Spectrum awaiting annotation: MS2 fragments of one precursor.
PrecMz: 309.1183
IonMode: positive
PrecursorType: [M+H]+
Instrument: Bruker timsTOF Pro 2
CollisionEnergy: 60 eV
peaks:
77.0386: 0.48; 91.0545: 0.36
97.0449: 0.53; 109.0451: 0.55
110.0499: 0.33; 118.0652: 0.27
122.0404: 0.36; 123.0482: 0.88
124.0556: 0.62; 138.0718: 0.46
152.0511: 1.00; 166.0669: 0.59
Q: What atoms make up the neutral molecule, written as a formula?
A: C14H17FN4OS
Q: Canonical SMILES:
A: CC(C)c1nnc(NC(=O)c2ccc(N(C)C)c(F)c2)s1
